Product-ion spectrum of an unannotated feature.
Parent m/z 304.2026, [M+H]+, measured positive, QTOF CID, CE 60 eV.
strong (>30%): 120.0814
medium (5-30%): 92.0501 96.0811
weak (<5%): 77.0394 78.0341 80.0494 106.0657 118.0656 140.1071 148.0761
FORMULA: C17H25N3O2
SMILES: NC(=O)CCC1CCCN(C(=O)CCCc2ccccn2)C1
